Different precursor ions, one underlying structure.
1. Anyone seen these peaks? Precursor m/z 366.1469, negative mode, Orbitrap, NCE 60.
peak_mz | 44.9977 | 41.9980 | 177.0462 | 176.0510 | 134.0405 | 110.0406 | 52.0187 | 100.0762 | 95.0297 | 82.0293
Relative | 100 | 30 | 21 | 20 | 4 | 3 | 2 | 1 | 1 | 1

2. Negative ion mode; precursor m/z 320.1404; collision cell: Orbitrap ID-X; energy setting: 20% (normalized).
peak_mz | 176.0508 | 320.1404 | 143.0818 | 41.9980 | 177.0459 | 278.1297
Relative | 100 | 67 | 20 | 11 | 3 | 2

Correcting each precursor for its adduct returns 321.1487 from 366.1469 as [M+HCOO]-, 321.1477 from 320.1404 as [M-H]-.
formula	C16H20FN3O3
fragments	from the [M-H]- precursor, 41.9980 CNO-
smiles	C1CC(O)CCN1C(=O)NC1CC(=O)N(c2cccc(F)c2)C1
